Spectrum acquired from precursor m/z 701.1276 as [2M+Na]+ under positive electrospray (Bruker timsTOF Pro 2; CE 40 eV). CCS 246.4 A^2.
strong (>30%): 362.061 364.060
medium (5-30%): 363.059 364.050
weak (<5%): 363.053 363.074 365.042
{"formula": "C16H18ClNO3S"}
